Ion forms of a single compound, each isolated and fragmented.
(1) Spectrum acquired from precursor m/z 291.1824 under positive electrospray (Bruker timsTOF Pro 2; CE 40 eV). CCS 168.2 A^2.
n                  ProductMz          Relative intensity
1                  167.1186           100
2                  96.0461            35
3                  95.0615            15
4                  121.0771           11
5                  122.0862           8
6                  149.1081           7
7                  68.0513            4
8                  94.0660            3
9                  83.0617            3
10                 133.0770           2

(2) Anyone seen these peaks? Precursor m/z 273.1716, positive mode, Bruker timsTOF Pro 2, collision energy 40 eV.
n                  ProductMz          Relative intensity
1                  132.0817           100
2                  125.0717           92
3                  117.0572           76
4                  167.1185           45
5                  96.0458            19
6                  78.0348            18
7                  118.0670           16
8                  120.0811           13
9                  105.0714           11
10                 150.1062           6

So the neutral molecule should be 290.1751 from 291.1824 as [M+H]+; 290.1749 from 273.1716 as [M+H-H2O]+.
Give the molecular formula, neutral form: C15H22N4O2. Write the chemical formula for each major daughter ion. from the [M+H-H2O]+ precursor, 167.1185 C9H15N2O+, 132.0817 C9H10N+, 125.0717 C6H9N2O+, 117.0572 C8H7N+, 96.0458 C5H6NO+. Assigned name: [(3-methyl-1,2-oxazol-4-yl)methyl]({[(2R,3S)-2-(1-methyl-1H-pyrazol-5-yl)oxan-3-yl]methyl})amine. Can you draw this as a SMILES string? Cc1nocc1CNCC1CCCOC1c1ccnn1C.
